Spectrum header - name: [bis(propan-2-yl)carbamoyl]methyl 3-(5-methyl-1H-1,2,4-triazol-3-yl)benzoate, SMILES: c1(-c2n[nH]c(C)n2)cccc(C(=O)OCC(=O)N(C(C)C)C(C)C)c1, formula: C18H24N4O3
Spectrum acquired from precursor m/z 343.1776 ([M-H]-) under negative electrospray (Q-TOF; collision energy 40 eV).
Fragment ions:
faint, <5%: 243.1248 [C13H15N4O-] 200.1187. moderate, 5-30%: 343.1781 [C18H23N4O3-] 214.0633 [C11H8N3O2-] 170.0725 [C10H8N3-] 186.0674 [C10H8N3O-]. intense, >30%: 158.0723 [C9H8N3-] 202.0623 [C10H8N3O2-] 157.0649.
